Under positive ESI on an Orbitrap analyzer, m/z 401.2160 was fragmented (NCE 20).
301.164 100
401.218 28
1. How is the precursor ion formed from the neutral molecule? [M+Na]+
2. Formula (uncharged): C19H30N4O4
3. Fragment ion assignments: 301.164 C14H22N4NaO2+
4. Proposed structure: Cc1cc(OC2CCN(C(=O)C(C)NC(=O)OC(C)(C)C)CC2)nc(C)n1
